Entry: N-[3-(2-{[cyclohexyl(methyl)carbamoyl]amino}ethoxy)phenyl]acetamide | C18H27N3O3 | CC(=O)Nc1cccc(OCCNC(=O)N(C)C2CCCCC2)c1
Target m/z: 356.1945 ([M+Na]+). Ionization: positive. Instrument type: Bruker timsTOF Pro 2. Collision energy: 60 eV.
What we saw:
101.072:100[C4H9N2O+] 117.046:31 130.053:14[C8H6N2+] 183.148:13[C8H20N2NaO+] 63.022:12[C5H3+] 165.056:11
CCS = 184.5
